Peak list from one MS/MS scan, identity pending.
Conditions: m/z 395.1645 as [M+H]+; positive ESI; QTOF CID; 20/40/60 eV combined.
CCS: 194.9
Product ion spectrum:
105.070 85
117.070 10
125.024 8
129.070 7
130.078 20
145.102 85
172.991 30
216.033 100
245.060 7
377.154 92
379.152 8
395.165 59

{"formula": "C19H26N2O5S", "smiles": "Cc1ccc(CC(CO)CNC(=O)c2cc(S(=O)(=O)N(C)C)c(C)o2)cc1", "name": "4-(dimethylsulfamoyl)-N-{3-hydroxy-2-[(4-methylphenyl)methyl]propyl}-5-methylfuran-2-carboxamide"}
